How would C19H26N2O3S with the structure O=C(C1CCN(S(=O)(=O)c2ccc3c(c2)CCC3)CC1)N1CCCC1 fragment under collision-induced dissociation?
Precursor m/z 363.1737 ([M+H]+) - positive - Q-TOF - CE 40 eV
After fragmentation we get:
strong (>30%): 117.0704 181.0323 210.0593
medium (5-30%): 82.0659 115.0548 126.0920 145.0768 264.1063 292.1018
weak (<5%): 72.0817
Collision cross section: 187.0
